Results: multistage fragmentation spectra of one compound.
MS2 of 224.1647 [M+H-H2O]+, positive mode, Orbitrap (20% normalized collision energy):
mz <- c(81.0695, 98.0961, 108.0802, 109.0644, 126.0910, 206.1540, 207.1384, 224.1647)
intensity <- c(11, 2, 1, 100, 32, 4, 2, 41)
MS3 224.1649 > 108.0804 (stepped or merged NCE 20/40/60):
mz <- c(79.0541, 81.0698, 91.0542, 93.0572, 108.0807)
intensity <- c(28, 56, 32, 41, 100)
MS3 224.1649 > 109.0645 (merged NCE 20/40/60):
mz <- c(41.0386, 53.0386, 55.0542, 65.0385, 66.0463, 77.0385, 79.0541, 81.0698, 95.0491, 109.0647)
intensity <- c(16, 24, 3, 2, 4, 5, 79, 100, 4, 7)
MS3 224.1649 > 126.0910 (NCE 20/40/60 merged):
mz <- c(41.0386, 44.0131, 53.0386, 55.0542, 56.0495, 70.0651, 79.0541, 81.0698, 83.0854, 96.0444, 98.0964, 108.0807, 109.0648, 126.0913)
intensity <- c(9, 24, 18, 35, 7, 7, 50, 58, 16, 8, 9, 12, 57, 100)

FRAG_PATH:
C13H22NO2+ -(C6H12O2)-> C7H10N+
C13H22NO2+ -(C6H13NO)-> C7H9O+
C13H22NO2+ -(C6H10O)-> C7H12NO+
FORMULA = C13H23NO3
SMILES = CC=CC=C(C)C(=O)NC(CO)C(C)(O)CC
